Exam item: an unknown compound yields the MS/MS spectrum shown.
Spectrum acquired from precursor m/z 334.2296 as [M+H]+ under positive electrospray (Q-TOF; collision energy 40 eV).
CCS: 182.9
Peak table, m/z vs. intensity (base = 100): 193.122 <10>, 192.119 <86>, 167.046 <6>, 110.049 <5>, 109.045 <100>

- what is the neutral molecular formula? C19H28FN3O
- Any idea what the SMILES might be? c1(CN2CCCCC2C(=O)N2CCC(CNC)C2)ccc(F)cc1
